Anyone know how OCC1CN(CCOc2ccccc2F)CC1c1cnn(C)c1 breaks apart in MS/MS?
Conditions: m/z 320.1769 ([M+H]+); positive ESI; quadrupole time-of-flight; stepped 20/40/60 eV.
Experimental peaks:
strong (>30%): 320.178 [C17H23FN3O2+]
medium (5-30%): 95.061 [C5H7N2+] 121.076 [C7H9N2+] 139.056 [C8H8FO+] 139.087 [C7H11N2O+] 153.103 [C8H13N2O+] 168.082 [C9H11FNO+]
weak (<5%): 91.055 [C7H7+] 94.065 [C6H8N+] 109.045 [C7H6F+] 109.076 [C6H9N2+] 135.092 [C8H11N2+]
Collision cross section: 177.5
